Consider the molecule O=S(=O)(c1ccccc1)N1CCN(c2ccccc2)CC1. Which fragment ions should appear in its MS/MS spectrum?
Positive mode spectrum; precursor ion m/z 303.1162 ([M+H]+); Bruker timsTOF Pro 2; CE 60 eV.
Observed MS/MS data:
minor: 91.055 [C7H7+]; 103.054 [C8H7+]; 104.050 [C7H6N+]; 118.065 [C8H8N+]
intermediate: 77.039 [C6H5+]; 105.058 [C7H7N+]
dominant: 120.081 [C8H10N+]
CCS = 165.9
